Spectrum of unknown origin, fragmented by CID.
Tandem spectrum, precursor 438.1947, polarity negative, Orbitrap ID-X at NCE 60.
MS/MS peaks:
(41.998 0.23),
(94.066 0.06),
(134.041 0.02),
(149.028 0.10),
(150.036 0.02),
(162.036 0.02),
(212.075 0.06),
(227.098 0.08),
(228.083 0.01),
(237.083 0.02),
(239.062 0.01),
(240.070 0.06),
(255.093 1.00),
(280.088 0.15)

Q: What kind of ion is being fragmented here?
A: [M-H]-
Q: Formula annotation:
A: C23H26FN5O3
Q: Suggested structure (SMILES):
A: Cc1[nH]c(C=C2C(=O)Nc3ccc(F)cc32)c(C)c1C(=O)NC1CCN(C(=O)N(C)C)C1
Q: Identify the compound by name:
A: Vorolanib
